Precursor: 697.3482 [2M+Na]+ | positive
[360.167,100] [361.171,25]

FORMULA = C20H23N3O2
PRECURSOR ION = C40H46N6NaO4+
INSTRUMENT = Bruker timsTOF Pro 2
COLLISION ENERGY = 20 eV
CCS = 246.3
